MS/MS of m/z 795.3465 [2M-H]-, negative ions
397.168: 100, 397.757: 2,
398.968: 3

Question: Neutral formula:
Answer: C21H23FN4O3
Question: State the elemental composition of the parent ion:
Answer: C42H45F2N8O6-
Question: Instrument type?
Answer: Bruker timsTOF Pro 2
Question: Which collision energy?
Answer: 20 eV
Question: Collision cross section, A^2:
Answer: 285.1
